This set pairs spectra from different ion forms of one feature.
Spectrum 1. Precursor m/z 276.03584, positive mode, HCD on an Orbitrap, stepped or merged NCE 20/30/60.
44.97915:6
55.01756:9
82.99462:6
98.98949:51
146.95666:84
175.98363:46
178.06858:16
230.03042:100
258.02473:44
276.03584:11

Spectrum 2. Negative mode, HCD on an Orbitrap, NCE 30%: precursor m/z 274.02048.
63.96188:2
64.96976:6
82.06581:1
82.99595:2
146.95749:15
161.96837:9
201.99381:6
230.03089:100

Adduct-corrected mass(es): 275.0286 from 276.03584 as [M+H]+; 275.0278 from 274.02048 as [M-H]-.
FORMULA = C10H13NO4S2
FRAGMENTS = from the [M+H]+ precursor, 258.02473 C10H12NO3S2+; 230.03042 C9H12NO2S2+; 175.98363 C5H6NO2S2+; 146.95666 C4H3O2S2+; 55.01756 C3H3O+
SMILES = O=C(O)C1CCCN(S(=O)(=O)c2cccs2)C1
